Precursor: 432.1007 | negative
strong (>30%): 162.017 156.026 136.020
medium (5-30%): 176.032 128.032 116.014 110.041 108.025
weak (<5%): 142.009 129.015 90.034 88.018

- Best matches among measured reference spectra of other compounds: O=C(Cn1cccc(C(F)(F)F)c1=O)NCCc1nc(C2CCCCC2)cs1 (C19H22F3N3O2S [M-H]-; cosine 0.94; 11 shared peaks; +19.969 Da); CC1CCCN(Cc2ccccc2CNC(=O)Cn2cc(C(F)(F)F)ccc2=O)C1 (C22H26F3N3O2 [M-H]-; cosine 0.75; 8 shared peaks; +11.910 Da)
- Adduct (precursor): [M-H]-
- What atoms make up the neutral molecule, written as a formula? C21H18F3N3O2S
- Enter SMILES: O=C(Cn1cccc(C(F)(F)F)c1=O)NC1CCCc2nc(-c3ccccc3)sc21
- Which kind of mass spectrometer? Bruker timsTOF Pro 2
- Collision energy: 40 eV
- Collision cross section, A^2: 202.7
